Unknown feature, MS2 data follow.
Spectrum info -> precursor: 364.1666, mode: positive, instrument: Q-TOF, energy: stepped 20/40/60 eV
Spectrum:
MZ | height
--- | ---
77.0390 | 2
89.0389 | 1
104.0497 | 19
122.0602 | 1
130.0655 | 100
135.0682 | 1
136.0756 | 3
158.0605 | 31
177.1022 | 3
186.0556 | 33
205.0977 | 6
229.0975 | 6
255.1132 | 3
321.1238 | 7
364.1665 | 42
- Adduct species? [M+H]+
- Candidate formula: C21H21N3O3
- SMILES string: Cc1nc(-c2ccccc2)oc1C(=O)N1CCN(c2ccc(O)cc2)CC1
